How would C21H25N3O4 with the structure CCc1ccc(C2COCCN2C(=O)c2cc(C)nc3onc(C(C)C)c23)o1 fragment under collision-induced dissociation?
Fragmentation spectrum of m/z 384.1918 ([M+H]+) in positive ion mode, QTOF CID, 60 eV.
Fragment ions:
# tall [over 30%]
105.0452 [C6H5N2+],133.0403 [C7H5N2O+],135.0558 [C7H7N2O+],160.0513 [C8H6N3O+],161.0353 [C8H5N2O2+],204.0775 [C10H10N3O2+]
# medium [5 to 30%]
77.0388 [C6H5+],78.0340,90.0343,121.0656 [C8H9O+],163.0499 [C8H7N2O2+],177.0644
CCS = 188.0
